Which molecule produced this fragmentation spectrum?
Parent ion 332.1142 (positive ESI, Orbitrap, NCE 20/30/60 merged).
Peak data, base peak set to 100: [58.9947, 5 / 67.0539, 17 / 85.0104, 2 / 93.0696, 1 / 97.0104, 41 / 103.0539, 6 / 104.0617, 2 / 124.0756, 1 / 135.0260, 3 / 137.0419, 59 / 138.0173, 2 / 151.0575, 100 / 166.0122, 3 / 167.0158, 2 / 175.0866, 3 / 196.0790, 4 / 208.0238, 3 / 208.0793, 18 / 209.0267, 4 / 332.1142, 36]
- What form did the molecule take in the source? [M+H-H2O]+
- What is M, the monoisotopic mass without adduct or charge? 349.1170
- Precursor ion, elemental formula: C18H22NOS2+
- Give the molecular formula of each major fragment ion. 208.0793 C11H14NOS+, 196.0790 C10H14NOS+, 151.0575 C9H11S+, 137.0419 C8H9S+, 97.0104 C5H5S+, 67.0539 C5H7+
- Assign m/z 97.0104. C5H5S+
- Which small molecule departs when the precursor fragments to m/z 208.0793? C7H8S
- Best-fit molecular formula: C18H23NO2S2
- Number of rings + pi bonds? 8
- Which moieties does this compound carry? amide; alcohol; thiophene
- Identify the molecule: N-{2-hydroxy-2-[(thiophen-3-yl)methyl]propyl}-1-(thiophen-2-yl)cyclopentane-1-carboxamide
- Compound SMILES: CC(O)(CNC(=O)C1(c2cccs2)CCCC1)Cc1ccsc1
